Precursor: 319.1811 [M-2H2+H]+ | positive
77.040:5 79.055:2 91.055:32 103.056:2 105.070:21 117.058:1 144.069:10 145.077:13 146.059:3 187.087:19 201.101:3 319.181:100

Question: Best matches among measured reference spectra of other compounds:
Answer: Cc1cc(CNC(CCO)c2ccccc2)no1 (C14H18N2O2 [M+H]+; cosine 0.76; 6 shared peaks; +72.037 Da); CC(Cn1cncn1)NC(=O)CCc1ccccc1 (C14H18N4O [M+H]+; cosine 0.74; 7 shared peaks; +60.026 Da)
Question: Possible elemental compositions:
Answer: C18H27FN2O2 (-1.7 ppm), C21H26N2O (+1.9 ppm), C15H31ClN2O3 (+8.7 ppm); 17 CHNOPSFCl formulas within 10 ppm
Question: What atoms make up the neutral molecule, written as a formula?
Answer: C21H26N2O
Question: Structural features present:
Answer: amide, tertiary amine, benzene ring
Question: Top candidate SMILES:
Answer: CC(=O)Nc1cccc2c1CCN(CCC(C)c1ccccc1)C2
Question: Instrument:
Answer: Bruker timsTOF Pro 2
Question: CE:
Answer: stepped 20/40/60 eV
Question: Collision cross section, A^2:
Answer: 251.8
